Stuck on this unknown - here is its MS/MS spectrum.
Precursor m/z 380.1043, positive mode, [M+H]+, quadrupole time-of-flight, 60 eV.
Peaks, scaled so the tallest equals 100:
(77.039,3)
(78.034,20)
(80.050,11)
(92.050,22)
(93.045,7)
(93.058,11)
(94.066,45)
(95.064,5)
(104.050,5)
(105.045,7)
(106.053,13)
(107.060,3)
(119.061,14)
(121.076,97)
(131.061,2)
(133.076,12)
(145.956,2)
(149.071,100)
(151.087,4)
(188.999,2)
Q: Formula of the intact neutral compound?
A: C17H19Cl2N5O
Q: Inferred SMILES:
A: CN(C)c1ccncc1C(=O)N1CCN(c2ncc(Cl)cc2Cl)CC1
